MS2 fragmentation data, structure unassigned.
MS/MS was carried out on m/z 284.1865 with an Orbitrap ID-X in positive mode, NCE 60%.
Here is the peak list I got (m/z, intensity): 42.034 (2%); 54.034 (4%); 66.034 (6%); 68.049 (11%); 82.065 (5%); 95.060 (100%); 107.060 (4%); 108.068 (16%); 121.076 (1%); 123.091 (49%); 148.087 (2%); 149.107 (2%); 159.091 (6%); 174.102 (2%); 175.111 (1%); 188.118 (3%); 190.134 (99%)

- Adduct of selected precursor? [M+H]+
- So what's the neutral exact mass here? 283.1797
- The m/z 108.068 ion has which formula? C6H8N2+
- Seeing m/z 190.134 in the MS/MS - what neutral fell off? C5H6N2
- Molecular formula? C16H21N5
- Tentative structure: Cc1[nH]ncc1CN(C)c1nc(C2CC2)nc2c1CCC2
